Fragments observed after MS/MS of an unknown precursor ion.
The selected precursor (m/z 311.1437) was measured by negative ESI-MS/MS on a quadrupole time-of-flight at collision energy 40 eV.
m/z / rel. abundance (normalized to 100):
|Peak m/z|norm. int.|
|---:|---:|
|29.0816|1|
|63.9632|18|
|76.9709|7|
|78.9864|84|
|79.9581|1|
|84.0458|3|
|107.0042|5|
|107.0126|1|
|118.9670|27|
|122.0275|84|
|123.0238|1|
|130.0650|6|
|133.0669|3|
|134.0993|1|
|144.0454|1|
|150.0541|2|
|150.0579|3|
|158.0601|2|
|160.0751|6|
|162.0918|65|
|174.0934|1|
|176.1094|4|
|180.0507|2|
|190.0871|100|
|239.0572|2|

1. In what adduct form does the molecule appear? [M-H]-
2. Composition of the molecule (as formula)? C15H24N2O3S
3. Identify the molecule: 2-(diethylsulfamoyl)-N-(3-phenylpropyl)acetamide
4. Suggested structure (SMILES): CCN(CC)S(=O)(=O)CC(=O)NCCCc1ccccc1
